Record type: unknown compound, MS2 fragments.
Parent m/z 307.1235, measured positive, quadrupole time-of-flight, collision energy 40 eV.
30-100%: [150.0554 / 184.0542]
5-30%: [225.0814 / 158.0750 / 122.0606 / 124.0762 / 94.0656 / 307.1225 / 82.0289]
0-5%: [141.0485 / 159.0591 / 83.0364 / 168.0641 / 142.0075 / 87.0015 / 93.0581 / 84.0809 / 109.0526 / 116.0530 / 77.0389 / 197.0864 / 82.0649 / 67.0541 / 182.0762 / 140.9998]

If [M+H]+ is correct, the neutral compound is 307.1235 - 1.0073 = 306.1162 Da.
Within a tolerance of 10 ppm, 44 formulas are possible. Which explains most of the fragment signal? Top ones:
C11H19FN4O3S +0.1 ppm, 100%
C14H18N4O2S +3.8 ppm, 100%
C12H20FN2O4P +5.7 ppm, 96%
C9H19ClN8S +6.6 ppm, 91%
Tied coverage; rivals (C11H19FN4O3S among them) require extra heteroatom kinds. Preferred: C14H18N4O2S, +3.8 ppm, RDBE 8.
The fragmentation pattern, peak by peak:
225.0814 C9H13N4OS+, loss of C5H6O
184.0542 C7H10N3OS+, loss of C7H9NO
158.0750 C6H12N3S+, loss of C8H7NO2
150.0554 C8H8NO2+, loss of C6H11N3S
124.0762 C7H10NO+, loss of C7H9N3OS
122.0606 C7H8NO+, loss of C7H11N3OS
94.0656 C6H8N+, loss of C8H11N3O2S
Observed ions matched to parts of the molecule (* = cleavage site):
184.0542 *C(=O)Nc1nnc(CCCC)s1
158.0750 *Nc1nnc(CCCC)s1
150.0554 *C(=O)c1coc(CC2CC2)n1
124.0762 *c1coc(CC2CC2)n1
The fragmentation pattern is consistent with CCCCc1nnc(NC(=O)c2coc(CC3CC3)n2)s1, formula C14H18N4O2S.
